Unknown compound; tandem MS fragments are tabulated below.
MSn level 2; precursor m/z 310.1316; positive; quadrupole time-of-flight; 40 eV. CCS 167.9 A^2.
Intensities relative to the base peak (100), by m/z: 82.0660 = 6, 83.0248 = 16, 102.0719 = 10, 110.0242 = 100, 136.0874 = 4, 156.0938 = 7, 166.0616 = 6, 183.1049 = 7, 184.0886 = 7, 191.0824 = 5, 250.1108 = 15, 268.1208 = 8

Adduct [M+H]+ -> M = 310.1316 - 1.0073 = 309.1243 Da
Taking C13H16FN5O3 from the 32 candidates at 10 ppm (+2.0 ppm error, RDBE 8).
Product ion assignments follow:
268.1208 C11H15FN5O2+, loss of C2H2O
250.1108 C11H13FN5O+, loss of C2H4O2
184.0886 C8H11FN3O+, loss of C5H6N2O2
183.1049 C8H12FN4+, loss of C5H5NO3
156.0938 C7H11FN3+, loss of C6H6N2O3
110.0242 C5H4NO2+, loss of C8H13FN4O
102.0719 C5H9FN+, loss of C8H8N4O3
Suggested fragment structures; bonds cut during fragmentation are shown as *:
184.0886 *CC1CC(F)CN1c1nnc(C)o1
110.0242 *C(=O)c1ncoc1C
102.0719 *CC1CC(F)CN1*
It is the C13H16FN5O3 compound drawn as Cc1nnc(N2CC(F)CC2CNC(=O)c2ncoc2C)o1.
